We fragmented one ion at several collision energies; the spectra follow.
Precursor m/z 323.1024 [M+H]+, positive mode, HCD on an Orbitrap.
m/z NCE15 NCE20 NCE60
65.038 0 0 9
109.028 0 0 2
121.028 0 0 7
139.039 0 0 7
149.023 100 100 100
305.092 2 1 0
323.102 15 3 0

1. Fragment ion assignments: 149.023 C8H5O3+
2. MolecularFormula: C18H14N2O4
3. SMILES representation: O=C(NCc1cc(-c2ccccc2)on1)c1ccc2c(c1)OCO2
